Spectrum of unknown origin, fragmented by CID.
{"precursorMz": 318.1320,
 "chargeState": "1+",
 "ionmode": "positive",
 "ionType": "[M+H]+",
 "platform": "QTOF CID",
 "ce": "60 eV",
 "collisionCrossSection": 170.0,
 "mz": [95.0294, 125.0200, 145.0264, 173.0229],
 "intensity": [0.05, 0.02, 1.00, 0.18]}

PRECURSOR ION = C15H19F3NO3+
FORMULA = C15H18F3NO3
GROUPS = ester; amide; benzene ring; trifluoromethyl
SMILES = CCOC(=O)CN(C(=O)c1ccc(C(F)(F)F)cc1)C(C)C
